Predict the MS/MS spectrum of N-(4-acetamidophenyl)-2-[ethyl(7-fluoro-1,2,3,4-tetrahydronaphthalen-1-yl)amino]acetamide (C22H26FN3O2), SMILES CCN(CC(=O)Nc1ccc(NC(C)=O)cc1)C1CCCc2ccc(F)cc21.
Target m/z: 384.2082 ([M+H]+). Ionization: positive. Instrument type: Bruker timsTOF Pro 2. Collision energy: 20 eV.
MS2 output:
Mass, RelativeIntensity, label
149.0761, 0.17, C10H10F+
151.0871, 0.20, C8H11N2O+
236.1396, 1.00, C12H18N3O2+
Collision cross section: 191.4
